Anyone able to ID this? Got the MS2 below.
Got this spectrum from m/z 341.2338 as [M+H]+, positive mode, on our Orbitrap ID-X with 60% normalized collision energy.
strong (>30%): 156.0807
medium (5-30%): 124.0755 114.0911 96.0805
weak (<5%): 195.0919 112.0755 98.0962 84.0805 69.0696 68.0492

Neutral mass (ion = [M+H]+): 341.2338 - 1.0073 = 340.2265 Da.
Filtering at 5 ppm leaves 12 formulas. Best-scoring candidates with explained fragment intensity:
C20H28N4O +0.6 ppm, 100%
C10H26F2N10O +1.8 ppm, 94%
C17H29FN4O2 -2.7 ppm, 33%
C18H33N2O2P -4.2 ppm, 33%
C19H33ClN2O -4.8 ppm, 33%
Fragment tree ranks C20H28N4O first (+0.6 ppm, RDBE 9).
Fragment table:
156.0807 C11H10N+, loss of C9H19N3O
124.0755 C7H10NO+, loss of C13H19N3
114.0911 C6H12NO+, loss of C14H17N3
96.0805 C6H10N+, loss of C14H19N3O
69.0696 C5H9+, loss of C15H20N4O
The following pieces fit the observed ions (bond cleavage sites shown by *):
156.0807 *CCc1cccc2cccnc12
124.0755 *C(=O)CN1CCCC(*)C1
96.0805 *CN1CCCC(*)C1
Structure: CN(C)C1CCCN(CC(=O)NCCc2cccc3cccnc23)C1 (C20H28N4O).
